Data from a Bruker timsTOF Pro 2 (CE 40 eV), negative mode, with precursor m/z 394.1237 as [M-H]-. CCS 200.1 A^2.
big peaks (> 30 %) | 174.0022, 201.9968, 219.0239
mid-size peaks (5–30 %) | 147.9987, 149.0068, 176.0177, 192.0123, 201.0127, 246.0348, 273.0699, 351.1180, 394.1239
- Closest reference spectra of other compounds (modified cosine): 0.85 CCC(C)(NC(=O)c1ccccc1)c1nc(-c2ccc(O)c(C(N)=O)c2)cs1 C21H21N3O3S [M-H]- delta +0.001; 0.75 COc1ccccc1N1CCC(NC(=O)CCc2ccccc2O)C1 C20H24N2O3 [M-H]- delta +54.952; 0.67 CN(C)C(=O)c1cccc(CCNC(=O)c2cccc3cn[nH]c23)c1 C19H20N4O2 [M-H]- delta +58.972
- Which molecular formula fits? C21H21N3O3S
- SMILES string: CCCC(NC(=O)c1ccccc1)c1nc(-c2ccc(O)c(C(N)=O)c2)cs1
- Can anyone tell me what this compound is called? 2-hydroxy-5-{2-[1-(phenylformamido)butyl]-1,3-thiazol-4-yl}benzamide
